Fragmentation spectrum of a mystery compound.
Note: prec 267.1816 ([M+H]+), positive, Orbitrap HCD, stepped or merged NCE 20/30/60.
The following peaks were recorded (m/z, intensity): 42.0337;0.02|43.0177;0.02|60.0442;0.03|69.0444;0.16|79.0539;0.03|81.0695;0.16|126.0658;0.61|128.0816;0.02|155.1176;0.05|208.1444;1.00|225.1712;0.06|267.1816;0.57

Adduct [M+H]+ -> M = 267.1816 - 1.0073 = 266.1743 Da
Formula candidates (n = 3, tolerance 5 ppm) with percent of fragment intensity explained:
C13H22N4O2 +0.2 ppm, 100%
C8H23ClN8 +3.4 ppm, 47%
C10H23FN4O3 -4.1 ppm, 52%
Result: C13H22N4O2 explains the most MS/MS signal at +0.2 ppm, RDBE 5.
Breaking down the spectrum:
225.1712 C11H21N4O+, loss of ketene (C2H2O)
208.1444 C11H18N3O+, loss of C2H5NO
126.0658 C5H8N3O+, loss of C8H15NO
81.0695 C6H9+, loss of C7H14N4O2
79.0539 C6H7+, loss of C7H16N4O2
Pretty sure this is CC(=O)NC1CCCCC1Cc1nn(C)c(=O)n1C - formula checks out as C13H22N4O2.
